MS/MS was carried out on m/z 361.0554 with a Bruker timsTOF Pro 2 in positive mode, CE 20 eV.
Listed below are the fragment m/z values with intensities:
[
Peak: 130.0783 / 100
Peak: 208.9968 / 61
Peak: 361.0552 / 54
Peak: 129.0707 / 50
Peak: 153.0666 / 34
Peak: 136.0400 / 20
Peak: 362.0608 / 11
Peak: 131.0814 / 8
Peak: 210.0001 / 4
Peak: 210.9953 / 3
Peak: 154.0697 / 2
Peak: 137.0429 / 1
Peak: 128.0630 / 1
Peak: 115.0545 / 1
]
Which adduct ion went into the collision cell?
[M+H]+
Molecular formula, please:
C17H17BrN2O2
What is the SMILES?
O=C(NC1CC(c2ccc(Br)cc2)C1)c1coc(C2CC2)n1
